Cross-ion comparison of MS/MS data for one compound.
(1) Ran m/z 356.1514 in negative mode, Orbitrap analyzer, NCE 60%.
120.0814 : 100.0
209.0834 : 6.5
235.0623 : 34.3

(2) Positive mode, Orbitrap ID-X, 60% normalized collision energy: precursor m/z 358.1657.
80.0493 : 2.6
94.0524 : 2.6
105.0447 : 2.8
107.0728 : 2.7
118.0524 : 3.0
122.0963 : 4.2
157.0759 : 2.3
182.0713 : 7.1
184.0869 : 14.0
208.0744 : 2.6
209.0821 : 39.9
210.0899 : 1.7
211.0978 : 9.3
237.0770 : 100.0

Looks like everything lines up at 357.1587 from 356.1514 as [M-H]-; 357.1584 from 358.1657 as [M+H]+ neutral.
Top-ranked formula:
C21H19N5O
Note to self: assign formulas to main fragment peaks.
from the [M-H]- precursor, 235.0623 C13H7N4O-; 209.0834 C12H9N4-; 120.0814 C8H10N-
What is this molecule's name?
1-(3,4-DIMETHYLPHENYL)-3-[2-(PYRIDIN-4-YL)IMIDAZO[1,2-A]PYRIDIN-3-YL]UREA
What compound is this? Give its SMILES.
c1(-c2ccncc2)nc2ccccn2c1NC(=O)Nc1ccc(C)c(C)c1
